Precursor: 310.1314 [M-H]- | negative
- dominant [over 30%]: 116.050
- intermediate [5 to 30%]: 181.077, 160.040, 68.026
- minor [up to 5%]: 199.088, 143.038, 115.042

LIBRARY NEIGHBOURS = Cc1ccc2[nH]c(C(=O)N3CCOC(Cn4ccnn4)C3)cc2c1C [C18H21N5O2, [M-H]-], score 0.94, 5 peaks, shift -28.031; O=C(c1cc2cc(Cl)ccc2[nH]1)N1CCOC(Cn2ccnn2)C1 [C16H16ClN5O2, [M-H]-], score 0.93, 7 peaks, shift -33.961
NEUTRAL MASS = 311.1382
FORMULA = C16H17N5O2
FRAGMENTS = 181.077 C12H9N2-, 116.050 C8H6N-, 115.042 C8H5N-, 68.026 C2H2N3-
GROUPS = amide; benzene ring; indole; morpholine
NAME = 2-{2-[(1H-1,2,3-triazol-1-yl)methyl]morpholine-4-carbonyl}-1H-indole
SMILES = O=C(c1cc2ccccc2[nH]1)N1CCOC(Cn2ccnn2)C1
INSTRUMENT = Bruker timsTOF Pro 2
COLLISION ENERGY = 40 eV
CCS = 170.5
